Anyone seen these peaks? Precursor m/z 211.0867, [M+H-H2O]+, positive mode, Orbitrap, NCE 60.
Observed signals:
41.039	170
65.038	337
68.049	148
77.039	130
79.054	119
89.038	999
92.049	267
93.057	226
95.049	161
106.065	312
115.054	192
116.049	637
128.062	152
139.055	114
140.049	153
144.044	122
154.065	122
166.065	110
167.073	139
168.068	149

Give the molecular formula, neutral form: C13H12N2O2
Count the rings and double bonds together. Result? 9
Can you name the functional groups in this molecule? carboxylic acid, benzene ring, pyrazole
Resolved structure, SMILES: O=C(O)c1ccccc1-n1ccc(C2CC2)n1
